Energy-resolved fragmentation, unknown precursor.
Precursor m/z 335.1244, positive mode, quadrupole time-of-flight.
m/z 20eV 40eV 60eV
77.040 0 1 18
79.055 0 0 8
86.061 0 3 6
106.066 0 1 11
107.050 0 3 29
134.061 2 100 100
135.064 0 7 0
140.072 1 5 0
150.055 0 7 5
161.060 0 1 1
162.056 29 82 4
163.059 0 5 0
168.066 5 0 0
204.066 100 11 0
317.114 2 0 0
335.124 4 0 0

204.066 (C11H10NO3+) rules the low-energy spectrum, and 134.061 (C8H8NO+) rules the high-energy one.
{"adduct": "[M+H]+", "fragments": "204.066 C11H10NO3+; 162.056 C9H8NO2+; 134.061 C8H8NO+; 107.050 C7H7O+; 106.066 C7H8N+; 77.040 C6H5+", "formula": "C16H18N2O6", "smiles": "c1ccc2c(c1)OCC(=O)N2CCC(=O)N1CCOCC1C(=O)O"}
